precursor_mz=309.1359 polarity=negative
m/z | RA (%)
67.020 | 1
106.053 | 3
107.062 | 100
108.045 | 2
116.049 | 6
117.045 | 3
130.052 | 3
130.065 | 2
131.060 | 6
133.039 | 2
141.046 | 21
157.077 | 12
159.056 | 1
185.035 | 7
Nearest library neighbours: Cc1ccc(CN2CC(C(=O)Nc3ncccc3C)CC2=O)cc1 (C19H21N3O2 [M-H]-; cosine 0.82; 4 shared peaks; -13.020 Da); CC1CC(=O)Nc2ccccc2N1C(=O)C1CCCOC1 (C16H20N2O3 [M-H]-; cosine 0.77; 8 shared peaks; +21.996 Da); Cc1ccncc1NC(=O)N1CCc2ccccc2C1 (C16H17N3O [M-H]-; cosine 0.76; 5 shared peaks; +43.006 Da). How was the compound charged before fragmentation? [M-H]-. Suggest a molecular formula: C17H18N4O2. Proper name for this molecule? (1R,2R)-N1,N2-bis(3-methylpyridin-4-yl)cyclopropane-1,2-dicarboxamide. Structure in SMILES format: Cc1cnccc1NC(=O)C1CC1C(=O)Nc1ccncc1C. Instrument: Bruker timsTOF Pro 2. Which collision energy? 60 eV. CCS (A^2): 180.8.
